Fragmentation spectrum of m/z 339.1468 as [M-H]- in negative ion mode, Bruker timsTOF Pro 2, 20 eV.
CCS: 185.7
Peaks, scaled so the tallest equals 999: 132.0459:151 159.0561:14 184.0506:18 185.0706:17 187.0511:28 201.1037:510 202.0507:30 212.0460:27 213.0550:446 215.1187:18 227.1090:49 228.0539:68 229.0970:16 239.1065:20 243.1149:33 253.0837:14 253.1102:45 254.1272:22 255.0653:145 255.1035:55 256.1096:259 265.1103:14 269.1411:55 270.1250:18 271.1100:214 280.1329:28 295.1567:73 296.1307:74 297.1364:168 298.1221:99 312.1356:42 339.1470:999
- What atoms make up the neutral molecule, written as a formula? C18H20N4O3
- What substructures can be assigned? amide, pyridine
- Structure, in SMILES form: Cc1noc(C)c1NC(=O)c1cc(C2CC2)nc2onc(C(C)C)c12
